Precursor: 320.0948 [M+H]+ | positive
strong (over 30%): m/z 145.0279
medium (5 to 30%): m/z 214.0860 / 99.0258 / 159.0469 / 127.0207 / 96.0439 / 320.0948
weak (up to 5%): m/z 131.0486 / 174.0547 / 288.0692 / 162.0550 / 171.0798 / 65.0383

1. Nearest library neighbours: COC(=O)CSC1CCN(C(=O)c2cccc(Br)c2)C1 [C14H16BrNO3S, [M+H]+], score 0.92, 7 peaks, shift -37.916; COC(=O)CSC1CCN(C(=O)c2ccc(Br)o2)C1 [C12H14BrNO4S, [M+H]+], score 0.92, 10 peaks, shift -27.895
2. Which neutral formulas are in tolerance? C16H17NO4S (-1.0 ppm), C8H21N3O6S2 (+1.1 ppm), C15H15FN3O2P (-3.3 ppm), C11H20F3NO2S2 (-3.9 ppm), C8H17Cl2F2N7 (-4.8 ppm); 30 CHNOPSFCl formulas within 5 ppm
3. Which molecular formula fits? C16H17NO4S
4. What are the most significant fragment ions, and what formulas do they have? 214.0860 C13H12NO2+, 174.0547 C10H8NO2+, 159.0469 C7H11O2S+, 145.0279 C9H5O2+, 127.0207 C6H7OS+, 99.0258 C5H7S+, 96.0439 C5H6NO+
5. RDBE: 9
6. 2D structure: COC(=O)CSC1CCN(C(=O)c2cc3ccccc3o2)C1
7. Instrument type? Orbitrap ID-X
8. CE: NCE 30
